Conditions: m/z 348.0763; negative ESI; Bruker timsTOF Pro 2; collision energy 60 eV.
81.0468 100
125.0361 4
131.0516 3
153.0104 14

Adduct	[M-H]-
Candidate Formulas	C16H16ClN3O4 (+1.8 ppm), C11H25Cl2N3OS2 (+5.6 ppm), C10H25ClN3O2PS2 (+6.1 ppm); 98 CHNOPSFCl formulas within 10 ppm
Formula	C16H16ClN3O4
Fragments	153.0104 C8H6ClO-, 131.0516 C9H7O-, 125.0361 C5H5N2O2-, 81.0468 C4H5N2-
Smiles	Cn1ncc(C(=O)O)c1C(=O)N1CCOC(c2ccc(Cl)cc2)C1
